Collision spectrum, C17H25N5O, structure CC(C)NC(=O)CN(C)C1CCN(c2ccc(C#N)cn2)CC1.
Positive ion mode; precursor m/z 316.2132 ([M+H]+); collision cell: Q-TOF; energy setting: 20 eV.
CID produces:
mz = np.array([84.0806, 131.1182, 132.0560, 143.1183, 186.1031, 229.1454, 316.2133])
int = np.array([20, 5, 37, 23, 100, 6, 60])
ann = ["C5H10N+", "C6H15N2O+", "C7H6N3+", "C7H15N2O+", "C11H12N3+", "C13H17N4+", "C17H26N5O+"]
Collision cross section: 186.6
